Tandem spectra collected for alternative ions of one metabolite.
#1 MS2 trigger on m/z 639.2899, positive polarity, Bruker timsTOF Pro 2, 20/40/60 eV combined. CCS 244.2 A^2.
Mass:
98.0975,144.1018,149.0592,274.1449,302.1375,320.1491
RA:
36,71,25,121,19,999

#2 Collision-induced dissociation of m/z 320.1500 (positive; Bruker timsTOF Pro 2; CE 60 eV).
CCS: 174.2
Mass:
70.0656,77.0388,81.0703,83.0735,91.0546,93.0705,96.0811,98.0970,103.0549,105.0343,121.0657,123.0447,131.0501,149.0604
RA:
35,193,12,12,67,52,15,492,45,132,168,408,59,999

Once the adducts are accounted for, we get 319.1413 from 639.2899 as [2M+H]+, 319.1427 from 320.1500 as [M+H]+.
{"formula": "C17H21NO5", "fragments": "from the [M+H]+ precursor, 149.0604 C9H9O2+, 123.0447 C7H7O2+, 121.0657 C8H9O+, 98.0970 C6H12N+, 77.0388 C6H5+", "smiles": "C1CCC(C)(C(=O)O)CN1C(=O)Cc1ccc2c(c1)OCCO2"}
